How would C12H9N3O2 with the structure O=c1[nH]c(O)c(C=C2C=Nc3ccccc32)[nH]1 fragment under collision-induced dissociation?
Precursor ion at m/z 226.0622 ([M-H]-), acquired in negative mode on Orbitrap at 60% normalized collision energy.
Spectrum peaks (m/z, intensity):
- > 30 %: 41.998
- 5–30 %: 128.050	140.050	154.053	155.061	183.055
- ≤ 5 %: 116.050	146.060
